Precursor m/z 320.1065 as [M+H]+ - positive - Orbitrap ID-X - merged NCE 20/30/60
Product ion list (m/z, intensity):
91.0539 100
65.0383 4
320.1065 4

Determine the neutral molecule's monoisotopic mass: 319.0991
Neutral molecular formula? C15H17N3O3S
Annotated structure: O=C(CN1C(=O)NC2(CCSC2)C1=O)NCc1ccccc1
